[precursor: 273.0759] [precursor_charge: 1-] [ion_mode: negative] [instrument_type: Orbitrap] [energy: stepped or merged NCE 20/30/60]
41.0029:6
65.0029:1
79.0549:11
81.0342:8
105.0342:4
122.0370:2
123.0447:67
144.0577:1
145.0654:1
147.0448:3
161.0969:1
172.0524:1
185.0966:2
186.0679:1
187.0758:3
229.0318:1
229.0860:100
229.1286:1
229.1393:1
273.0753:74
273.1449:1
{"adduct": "[M-H]-", "neutral_mass": "274.0841", "precursor_ion": "C15H13O5-", "fragments": "229.0860 C14H13O3-; 123.0447 C7H7O2-; 105.0342 C7H5O-; 81.0342 C5H5O-; 79.0549 C6H7-", "neutral_losses": "CO2 (carbon dioxide) to 229.0860", "formula": "C15H14O5", "rdbe": "9", "class": "Diphenylethers", "np_class": "Shikimates and Phenylpropanoids > Phenolic acids (C6-C1)", "groups": "carboxylic acid; phenol; benzene ring", "name": "10-deoxygerfelin", "smiles": "Cc1cc(O)cc(Oc2cc(C)c(C(=O)O)c(O)c2)c1"}
